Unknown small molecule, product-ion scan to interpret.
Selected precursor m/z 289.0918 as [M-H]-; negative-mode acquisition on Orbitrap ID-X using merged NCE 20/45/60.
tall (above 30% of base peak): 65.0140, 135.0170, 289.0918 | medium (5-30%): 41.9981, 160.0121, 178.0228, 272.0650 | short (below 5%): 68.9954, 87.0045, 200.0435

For [M-H]- the neutral molecule weighs 289.0918 + 1.0073 = 290.0991.
Note: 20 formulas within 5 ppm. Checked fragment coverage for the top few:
C11H13F3N4O2 +0.1 ppm, 100%
C7H19ClN4O6 -0.8 ppm, 52%
C6H14ClF3N8 +3.0 ppm, 53%
C8H14F4N4O3 -3.9 ppm, 57%
Formula C11H13F3N4O2 matches the most product ion signal (+0.1 ppm, 6 rings plus double bonds).
Formulas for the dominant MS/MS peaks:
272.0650 C11H9F3N3O2-, loss of ammonia (H3N)
200.0435 C8H5F3N3-, loss of C3H7NO2
160.0121 C5HF3N3-, loss of C6H11NO2
135.0170 C4H2F3N2-, loss of C7H10N2O2
65.0140 C3HN2-, loss of C8H11F3N2O2
41.9981 CNO-, loss of C10H12F3N3O; cyanate
This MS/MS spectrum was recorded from NC(=O)C1CCCN(C(=O)c2cc(C(F)(F)F)[nH]n2)C1, which has the formula C11H13F3N4O2.
